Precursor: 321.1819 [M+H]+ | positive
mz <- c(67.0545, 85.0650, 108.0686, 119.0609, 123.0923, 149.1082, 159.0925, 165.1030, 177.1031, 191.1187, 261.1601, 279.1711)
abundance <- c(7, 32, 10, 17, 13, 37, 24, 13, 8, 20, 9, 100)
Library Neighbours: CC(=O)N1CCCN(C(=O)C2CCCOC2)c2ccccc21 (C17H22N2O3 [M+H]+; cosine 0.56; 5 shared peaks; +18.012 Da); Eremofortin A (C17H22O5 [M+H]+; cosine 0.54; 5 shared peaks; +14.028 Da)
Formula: C17H24N2O4
Precursor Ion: C17H25N2O4+
Fragments: 279.1711 C15H23N2O3+, 191.1187 C11H15N2O+, 165.1030 C9H13N2O+, 159.0925 C10H11N2+, 149.1082 C9H13N2+, 123.0923 C7H11N2+, 119.0609 C7H7N2+, 85.0650 C5H9O+
Smiles: c1cccc(NC(=O)C(C)OCC2CCCO2)c1N(C)C(C)=O
Instrument: Bruker timsTOF Pro 2
Collision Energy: 20/40/60 eV combined
Ccs: 171.1
